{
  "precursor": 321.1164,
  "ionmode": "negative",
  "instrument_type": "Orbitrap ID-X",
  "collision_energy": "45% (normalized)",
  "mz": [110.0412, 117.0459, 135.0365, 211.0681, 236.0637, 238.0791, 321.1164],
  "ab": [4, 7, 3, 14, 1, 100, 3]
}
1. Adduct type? [M-H]-
2. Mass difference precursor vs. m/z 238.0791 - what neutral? C4H5NO
3. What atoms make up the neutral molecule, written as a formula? C18H15FN4O
4. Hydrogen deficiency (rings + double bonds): 13
5. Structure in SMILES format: O=C(NC1CC1)c1nc(Nc2ccc(F)cc2)c2ccccc2n1
